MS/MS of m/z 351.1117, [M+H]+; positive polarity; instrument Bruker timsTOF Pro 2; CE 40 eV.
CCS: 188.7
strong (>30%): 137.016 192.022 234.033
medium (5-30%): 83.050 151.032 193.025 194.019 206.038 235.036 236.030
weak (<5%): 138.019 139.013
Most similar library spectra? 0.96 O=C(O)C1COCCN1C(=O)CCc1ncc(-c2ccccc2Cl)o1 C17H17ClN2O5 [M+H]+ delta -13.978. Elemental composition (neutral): C17H19ClN2O4. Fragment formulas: 234.033 C12H9ClNO2+; 192.022 C10H7ClNO+; 83.050 C5H7O+. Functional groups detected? amide; alcohol; benzene ring; aryl chloride. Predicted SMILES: O=C(CCc1ncc(-c2ccccc2Cl)o1)NCC1(O)CCOC1.
